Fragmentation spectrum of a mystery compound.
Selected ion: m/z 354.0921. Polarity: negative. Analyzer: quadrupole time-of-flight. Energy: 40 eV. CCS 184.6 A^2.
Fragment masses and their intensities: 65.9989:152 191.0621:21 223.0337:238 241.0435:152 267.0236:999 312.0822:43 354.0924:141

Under [M-H]-, neutral M equals 354.0921 + 1.0073 = 355.0994 Da.
Of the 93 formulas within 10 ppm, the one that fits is C18H17N3O3S (+0.9 ppm, RDBE 12).
Key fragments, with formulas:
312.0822 C16H14N3O2S-, loss of C2H2O
267.0236 C14H7N2O2S-, loss of morpholine (C4H9NO)
241.0435 C13H9N2OS-, loss of C5H7NO2
223.0337 C13H7N2S-, loss of C5H9NO3
65.9989 C3NO-, loss of C15H16N2O2S
With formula C18H17N3O3S, the structure that explains the spectrum is C1COCCN1C(=O)Cc1nc2scc(-c3ccccc3)c2c(=O)[nH]1.
